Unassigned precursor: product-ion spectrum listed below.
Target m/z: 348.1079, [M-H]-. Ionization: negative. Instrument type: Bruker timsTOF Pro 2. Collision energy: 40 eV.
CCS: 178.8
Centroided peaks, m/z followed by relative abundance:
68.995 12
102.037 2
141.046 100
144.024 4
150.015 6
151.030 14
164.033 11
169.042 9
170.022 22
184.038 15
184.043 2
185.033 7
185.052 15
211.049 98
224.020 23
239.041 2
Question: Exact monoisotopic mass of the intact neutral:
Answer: 349.1150
Question: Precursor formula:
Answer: C16H13F3N5O-
Question: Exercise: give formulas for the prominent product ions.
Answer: 211.049 C10H6F3N2-, 185.052 C11H6FN2-, 184.038 C9H5F3N-, 170.022 C8H3F3N-, 169.042 C10H5N2O-, 151.030 C10H3N2-, 141.046 C9H5N2-, 68.995 CF3-
Question: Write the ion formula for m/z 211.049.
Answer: C10H6F3N2-
Question: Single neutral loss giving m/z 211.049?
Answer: C6H7N3O
Question: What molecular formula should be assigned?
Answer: C16H14F3N5O
Question: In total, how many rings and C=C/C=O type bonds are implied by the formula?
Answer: 11
Question: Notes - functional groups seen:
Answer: lactam; aniline nitrogen; nitrile; benzene ring; pyrazole; trifluoromethyl
Question: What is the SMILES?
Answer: Cn1cc(N2CCC(Nc3ccc(C(F)(F)F)c(C#N)c3)C2=O)cn1
